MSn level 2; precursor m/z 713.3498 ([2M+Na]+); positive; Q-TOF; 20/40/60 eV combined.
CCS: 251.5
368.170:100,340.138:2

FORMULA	C17H23N5O3
FRAGMENTS	368.170 C17H23N5NaO3+
SMILES	c1(C)ccnc(OCC)c1C(=O)N(C)CC1OCCC1c1ncn[nH]1
